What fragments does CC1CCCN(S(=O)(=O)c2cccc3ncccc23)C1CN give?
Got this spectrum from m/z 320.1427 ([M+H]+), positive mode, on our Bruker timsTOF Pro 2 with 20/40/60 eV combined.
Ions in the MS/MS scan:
weak (<5%): 209.0387,112.1126,130.0652,110.0972
medium (5-30%): 291.1177,235.0552,98.0970,192.0122,101.0389
strong (>30%): 128.0503,303.1174,320.1438
Ion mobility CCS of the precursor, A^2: 174.5
